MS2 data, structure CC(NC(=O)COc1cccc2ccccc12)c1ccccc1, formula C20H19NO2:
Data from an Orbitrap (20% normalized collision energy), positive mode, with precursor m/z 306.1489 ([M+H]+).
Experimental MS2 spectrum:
**above 30% of base peak** 105.070 185.060 202.086
**5-30%** 145.065 157.065
